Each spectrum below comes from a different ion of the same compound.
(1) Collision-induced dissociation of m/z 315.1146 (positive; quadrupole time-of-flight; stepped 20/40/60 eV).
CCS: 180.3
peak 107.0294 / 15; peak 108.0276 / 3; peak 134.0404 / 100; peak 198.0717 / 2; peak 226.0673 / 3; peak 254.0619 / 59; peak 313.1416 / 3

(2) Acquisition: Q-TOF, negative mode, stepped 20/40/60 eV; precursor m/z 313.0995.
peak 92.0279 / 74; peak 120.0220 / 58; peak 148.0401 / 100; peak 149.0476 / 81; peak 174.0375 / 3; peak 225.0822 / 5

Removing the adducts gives 314.1073 from 315.1146 as [M+H]+; 314.1068 from 313.0995 as [M-H]-.
Deduce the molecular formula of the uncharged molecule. C17H15FN2O3. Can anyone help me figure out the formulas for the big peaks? from the [M-H]- precursor, 225.0822 C14H10FN2-; 149.0476 C8H7NO2-; 148.0401 C8H6NO2-; 120.0220 C7H4O2-. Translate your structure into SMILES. N#Cc1cc(F)ccc1COc1ccc(C(=O)NCCO)cc1.
